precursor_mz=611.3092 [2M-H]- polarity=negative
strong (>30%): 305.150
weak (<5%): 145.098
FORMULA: C16H22N2O4
PRECURSOR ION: C32H43N4O8-
FRAGMENTS: 305.150 C16H21N2O4-; 145.098 C6H13N2O2-
GROUPS: carboxylic acid; amide; tertiary amine; benzene ring
SMILES: CN(C)CCN(CC(=O)O)C(=O)C1CCOc2ccccc21
INSTRUMENT: Bruker timsTOF Pro 2
COLLISION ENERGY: 20 eV
CCS: 249.6
